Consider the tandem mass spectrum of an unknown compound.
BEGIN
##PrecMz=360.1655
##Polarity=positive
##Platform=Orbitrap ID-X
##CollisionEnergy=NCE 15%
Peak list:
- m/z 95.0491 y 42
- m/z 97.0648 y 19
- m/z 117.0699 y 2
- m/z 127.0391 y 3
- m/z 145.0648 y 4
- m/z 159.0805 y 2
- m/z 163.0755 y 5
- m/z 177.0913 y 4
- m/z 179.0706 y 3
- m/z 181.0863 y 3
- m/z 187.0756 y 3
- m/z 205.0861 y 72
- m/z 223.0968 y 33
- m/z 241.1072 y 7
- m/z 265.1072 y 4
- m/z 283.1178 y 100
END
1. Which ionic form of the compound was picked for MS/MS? [M+NH4]+
2. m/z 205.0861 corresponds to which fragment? C12H13O3+
3. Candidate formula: C16H22O8
4. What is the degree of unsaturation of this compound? 6
5. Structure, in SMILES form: CC(=O)OC(C)C(C=CC(O)C(O)C1CC=CC(=O)O1)OC(C)=O
6. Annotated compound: 6-(1,2-Dihydroxy-5,6-diacetoxy-3-heptenyl)-5,6-dihydro-2H-pyran-2-one
7. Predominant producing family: Lamiaceae
